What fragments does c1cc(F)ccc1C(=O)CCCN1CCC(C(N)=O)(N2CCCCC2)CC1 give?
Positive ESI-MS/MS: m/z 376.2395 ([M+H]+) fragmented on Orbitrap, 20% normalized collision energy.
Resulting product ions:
[291.1511, 100] C16H20FN2O2+
[376.2400, 84] C21H31FN3O2+
[165.0712, 42] C10H10FO+
[98.0600, 27] C5H8NO+
[331.2185, 10] C20H28FN2O+
[262.1239, 5] C15H17FNO2+
[194.0981, 3] C11H13FNO+
[138.1277, 2] C9H16N+
